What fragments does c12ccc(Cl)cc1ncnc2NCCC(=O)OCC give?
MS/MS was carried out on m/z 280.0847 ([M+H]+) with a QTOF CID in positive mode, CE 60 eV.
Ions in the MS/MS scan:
(100.018,9),
(102.034,8),
(111.000,24),
(130.053,39),
(135.995,19),
(137.003,13),
(138.011,35),
(139.006,8),
(156.057,11),
(157.064,95),
(163.007,53),
(165.022,98),
(192.033,100)
